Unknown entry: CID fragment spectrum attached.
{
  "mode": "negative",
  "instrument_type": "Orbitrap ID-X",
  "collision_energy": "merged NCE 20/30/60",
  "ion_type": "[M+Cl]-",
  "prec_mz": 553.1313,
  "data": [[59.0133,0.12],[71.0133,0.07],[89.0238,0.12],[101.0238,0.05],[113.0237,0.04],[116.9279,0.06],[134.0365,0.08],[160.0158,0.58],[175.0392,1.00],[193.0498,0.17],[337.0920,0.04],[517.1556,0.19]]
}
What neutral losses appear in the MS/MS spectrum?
ClH (hydrogen chloride) to 517.1556
Which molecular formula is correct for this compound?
C22H30O14
Candidate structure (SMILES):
C1(CO)(OC2OC(CO)C(O)C(O)C2O)OC(CO)C(O)C1OC(=O)C=Cc1ccc(O)c(OC)c1
Which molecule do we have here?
Sibiricose A5
